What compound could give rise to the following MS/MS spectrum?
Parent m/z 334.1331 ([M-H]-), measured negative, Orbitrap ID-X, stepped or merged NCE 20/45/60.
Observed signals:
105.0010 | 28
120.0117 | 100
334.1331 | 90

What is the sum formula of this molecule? C15H21N5O2S. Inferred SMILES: Cn1c(N2CCCC(NS(=O)(=O)C3CC3)C2)nc2cccnc21.
